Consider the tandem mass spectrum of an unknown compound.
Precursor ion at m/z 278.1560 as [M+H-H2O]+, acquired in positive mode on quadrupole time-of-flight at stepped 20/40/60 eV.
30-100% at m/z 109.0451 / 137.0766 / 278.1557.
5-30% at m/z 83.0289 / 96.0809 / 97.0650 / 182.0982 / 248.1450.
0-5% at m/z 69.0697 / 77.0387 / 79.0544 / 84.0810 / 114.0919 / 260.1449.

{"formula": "C16H22FNO3", "smiles": "CC(C)(C(=O)NCC1(O)CCOCC1)c1cccc(F)c1", "name": "2-(3-fluorophenyl)-N-[(4-hydroxyoxan-4-yl)methyl]-2-methylpropanamide"}
